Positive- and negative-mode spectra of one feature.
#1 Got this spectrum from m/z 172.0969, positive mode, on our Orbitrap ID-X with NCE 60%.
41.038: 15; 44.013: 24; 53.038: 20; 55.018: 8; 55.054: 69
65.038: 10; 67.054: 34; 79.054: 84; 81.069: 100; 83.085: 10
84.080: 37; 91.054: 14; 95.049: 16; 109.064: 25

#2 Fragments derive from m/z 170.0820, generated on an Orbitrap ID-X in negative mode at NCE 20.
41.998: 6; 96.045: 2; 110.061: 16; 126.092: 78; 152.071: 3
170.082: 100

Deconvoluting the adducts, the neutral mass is 171.0896 from 172.0969 as [M+H]+, 171.0893 from 170.0820 as [M-H]-.
Question: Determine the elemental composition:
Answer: C8H13NO3
Question: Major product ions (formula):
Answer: from the [M+H]+ precursor, 84.080 C5H10N+; 81.069 C6H9+; 79.054 C6H7+; 67.054 C5H7+; 55.054 C4H7+
Question: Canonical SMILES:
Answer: CC1(CCC(=O)O)CCC(=O)N1
Question: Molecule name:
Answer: 3-(2-methyl-5-oxopyrrolidin-2-yl)propanoic acid
